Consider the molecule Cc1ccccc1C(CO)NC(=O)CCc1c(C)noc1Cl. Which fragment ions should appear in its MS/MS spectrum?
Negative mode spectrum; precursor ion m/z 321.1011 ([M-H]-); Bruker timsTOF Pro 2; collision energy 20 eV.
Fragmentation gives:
msms <- data.frame(mz = c(214.087, 244.098, 255.113, 226.087, 321.101, 108.047, 109.019, 197.063),
  I = c(100, 28, 23, 17, 8, 6, 6, 5),
  assignment = c(NA, NA, "C15H15N2O2-", NA, "C16H18ClN2O3-", NA, NA, NA))
CCS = 186.1
